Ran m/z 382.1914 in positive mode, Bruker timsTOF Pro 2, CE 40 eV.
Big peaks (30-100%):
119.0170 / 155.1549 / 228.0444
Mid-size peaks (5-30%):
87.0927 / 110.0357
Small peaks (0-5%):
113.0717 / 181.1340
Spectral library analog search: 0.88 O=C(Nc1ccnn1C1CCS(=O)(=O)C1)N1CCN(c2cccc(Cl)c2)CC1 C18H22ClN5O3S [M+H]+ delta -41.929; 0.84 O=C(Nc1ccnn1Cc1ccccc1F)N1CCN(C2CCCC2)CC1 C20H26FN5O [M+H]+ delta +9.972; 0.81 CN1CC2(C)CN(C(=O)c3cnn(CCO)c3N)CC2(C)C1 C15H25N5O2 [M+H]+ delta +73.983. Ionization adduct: [M+H]+. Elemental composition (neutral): C17H27N5O3S. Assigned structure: O=C(Nc1ccnn1C1CCS(=O)(=O)C1)N1CCN(C2CCCC2)CC1.
